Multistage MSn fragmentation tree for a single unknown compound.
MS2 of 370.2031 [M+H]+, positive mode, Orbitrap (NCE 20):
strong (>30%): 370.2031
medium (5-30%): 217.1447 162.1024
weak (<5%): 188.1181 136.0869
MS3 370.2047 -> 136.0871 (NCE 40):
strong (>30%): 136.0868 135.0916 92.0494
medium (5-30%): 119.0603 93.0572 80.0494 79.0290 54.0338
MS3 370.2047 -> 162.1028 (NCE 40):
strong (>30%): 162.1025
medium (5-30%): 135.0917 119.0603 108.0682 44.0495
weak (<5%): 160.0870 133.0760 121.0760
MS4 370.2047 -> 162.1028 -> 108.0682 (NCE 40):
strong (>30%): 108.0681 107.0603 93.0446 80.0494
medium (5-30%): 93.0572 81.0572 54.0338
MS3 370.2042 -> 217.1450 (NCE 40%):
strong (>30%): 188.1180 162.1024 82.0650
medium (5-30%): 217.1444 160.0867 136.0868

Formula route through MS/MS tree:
C20H25FN5O+ -(C13H15FN2O)-> C7H10N3+
C20H25FN5O+ -(C11H13FN2O)-> C9H12N3+ -(C3H4N)-> C6H8N2+
C20H25FN5O+ -(C8H8FNO)-> C12H17N4+
Q: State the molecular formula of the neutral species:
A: C20H24FN5O
Q: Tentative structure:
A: n1nc(C2CC2)ccc1N1CCN(CC(=O)NCc2ccc(F)cc2)CC1
